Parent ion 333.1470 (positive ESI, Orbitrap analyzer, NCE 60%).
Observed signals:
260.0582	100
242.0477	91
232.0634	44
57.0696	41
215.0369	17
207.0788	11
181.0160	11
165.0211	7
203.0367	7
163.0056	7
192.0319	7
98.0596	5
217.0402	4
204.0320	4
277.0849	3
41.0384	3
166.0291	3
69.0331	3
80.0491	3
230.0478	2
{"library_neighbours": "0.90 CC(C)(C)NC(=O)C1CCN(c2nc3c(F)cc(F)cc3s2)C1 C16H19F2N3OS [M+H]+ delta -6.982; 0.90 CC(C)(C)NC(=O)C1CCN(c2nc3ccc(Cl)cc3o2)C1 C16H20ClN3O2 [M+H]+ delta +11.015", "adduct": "[M+H]+", "neutral_mass": "332.1404", "formula": "C17H21ClN4O", "fragments": "260.0582 C13H11ClN3O+, 242.0477 C13H9ClN3+, 232.0634 C12H11ClN3+, 215.0369 C12H8ClN2+, 207.0788 C13H9N3+, 203.0367 C11H8ClN2+, 165.0211 C8H6ClN2+, 57.0696 C4H9+", "rdbe": "9", "smiles": "CC(C)(C)NC(=O)C1CCN(c2cnc3cc(Cl)ccc3n2)C1"}
